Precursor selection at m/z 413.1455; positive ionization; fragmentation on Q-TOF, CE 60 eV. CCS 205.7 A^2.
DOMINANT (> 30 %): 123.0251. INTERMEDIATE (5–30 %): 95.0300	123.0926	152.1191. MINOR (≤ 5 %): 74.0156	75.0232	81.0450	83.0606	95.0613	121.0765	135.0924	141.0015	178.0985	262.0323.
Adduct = [M+H]+
Formula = C21H21FN4O2S
Smiles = Cc1cc(NC(=O)c2cccc(F)c2)sc1C(=O)N1CCCC(c2ncc[nH]2)C1
